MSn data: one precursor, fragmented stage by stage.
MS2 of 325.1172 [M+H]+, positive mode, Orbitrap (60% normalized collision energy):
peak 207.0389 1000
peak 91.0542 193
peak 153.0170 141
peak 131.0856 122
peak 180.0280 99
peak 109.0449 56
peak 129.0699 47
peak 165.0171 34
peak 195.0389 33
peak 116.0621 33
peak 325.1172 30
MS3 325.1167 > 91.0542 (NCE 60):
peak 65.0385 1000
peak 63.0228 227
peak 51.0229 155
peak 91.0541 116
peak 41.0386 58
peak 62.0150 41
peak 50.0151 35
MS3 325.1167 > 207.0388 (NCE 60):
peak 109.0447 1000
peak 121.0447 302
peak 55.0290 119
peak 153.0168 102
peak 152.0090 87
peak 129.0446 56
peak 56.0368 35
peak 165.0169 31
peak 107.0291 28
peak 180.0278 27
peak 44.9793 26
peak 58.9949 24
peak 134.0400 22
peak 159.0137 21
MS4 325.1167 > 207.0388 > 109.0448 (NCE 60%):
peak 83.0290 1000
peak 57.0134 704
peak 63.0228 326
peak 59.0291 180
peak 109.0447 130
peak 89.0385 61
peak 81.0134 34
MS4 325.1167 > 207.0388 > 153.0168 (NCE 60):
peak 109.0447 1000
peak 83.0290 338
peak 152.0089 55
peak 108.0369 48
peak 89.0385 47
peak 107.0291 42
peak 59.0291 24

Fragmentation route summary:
C19H18FN2S+ -(C12H11FN2S)-> C7H7+
C19H18FN2S+ -(C9H10)-> C10H8FN2S+ -(C2H2N2)-> C8H6FS+
Suggest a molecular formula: C19H17FN2S
Structure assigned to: 4-(4-fluorophenyl)-2-(3-phenylpyrrolidin-1-yl)-1,3-thiazole
Structure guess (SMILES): Fc1ccc(-c2csc(N3CCC(c4ccccc4)C3)n2)cc1
